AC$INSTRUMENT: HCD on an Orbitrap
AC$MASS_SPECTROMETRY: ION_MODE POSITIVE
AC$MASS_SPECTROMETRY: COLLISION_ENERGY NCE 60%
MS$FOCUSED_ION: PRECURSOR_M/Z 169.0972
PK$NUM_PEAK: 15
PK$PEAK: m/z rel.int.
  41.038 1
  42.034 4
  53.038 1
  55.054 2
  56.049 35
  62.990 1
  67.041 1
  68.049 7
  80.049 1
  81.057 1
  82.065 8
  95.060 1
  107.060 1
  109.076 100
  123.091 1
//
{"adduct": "[M+H]+", "formula": "C8H12N2O2", "smiles": "Cc1c(CCC(=O)O)cnn1C"}
